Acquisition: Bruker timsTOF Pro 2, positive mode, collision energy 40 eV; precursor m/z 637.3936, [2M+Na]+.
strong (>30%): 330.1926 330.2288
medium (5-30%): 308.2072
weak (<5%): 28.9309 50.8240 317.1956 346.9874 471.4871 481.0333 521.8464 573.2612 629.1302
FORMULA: C15H25N5O2
